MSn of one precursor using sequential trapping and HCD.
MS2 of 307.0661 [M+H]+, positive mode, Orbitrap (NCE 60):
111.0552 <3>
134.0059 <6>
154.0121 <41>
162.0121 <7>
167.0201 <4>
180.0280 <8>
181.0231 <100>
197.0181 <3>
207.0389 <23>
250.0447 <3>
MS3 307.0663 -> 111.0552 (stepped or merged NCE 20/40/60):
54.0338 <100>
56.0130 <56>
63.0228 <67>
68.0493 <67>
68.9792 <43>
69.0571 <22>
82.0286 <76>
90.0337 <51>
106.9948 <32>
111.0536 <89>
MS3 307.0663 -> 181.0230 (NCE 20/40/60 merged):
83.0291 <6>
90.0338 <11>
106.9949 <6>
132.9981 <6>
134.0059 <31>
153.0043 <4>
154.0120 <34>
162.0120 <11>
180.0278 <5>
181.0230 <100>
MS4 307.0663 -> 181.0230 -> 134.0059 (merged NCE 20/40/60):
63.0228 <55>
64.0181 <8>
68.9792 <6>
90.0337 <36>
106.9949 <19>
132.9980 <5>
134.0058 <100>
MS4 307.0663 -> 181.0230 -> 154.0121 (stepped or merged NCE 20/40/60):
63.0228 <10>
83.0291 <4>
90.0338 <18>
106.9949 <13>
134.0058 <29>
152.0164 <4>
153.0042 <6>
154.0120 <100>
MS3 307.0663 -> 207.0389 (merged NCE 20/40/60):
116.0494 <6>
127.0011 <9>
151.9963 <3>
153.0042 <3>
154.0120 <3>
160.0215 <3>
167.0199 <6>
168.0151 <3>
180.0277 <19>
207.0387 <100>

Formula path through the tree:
C13H12FN4O2S+ -(C8H5FN2OS)-> C5H7N2O+
C13H12FN4O2S+ -(C5H6N2O2)-> C8H6FN2S+ -(CH2FN)-> C7H4NS+
C13H12FN4O2S+ -(C5H6N2O2)-> C8H6FN2S+ -(CHN)-> C7H5FNS+
C13H12FN4O2S+ -(C3H4N2O2)-> C10H8FN2S+
Q: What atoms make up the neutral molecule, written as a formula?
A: C13H11FN4O2S
Q: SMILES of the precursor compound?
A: O=C1CNC(=O)N1C1CN(c2nc3c(F)cccc3s2)C1
Q: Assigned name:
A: 3-[1-(4-Fluoro-1,3-benzothiazol-2-yl)azetidin-3-yl]imidazolidine-2,4-dione
